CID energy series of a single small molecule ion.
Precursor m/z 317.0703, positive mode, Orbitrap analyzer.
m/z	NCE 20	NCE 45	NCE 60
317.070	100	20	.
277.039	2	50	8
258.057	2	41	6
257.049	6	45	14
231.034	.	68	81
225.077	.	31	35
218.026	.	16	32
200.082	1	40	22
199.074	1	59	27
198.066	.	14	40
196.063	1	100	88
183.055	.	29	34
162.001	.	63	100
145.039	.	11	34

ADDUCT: [M+H]+
FORMULA: C14H12N4O3S
SMILES: C=CCn1c(=O)c2ccccc2n2c(SCC(=O)O)nnc12
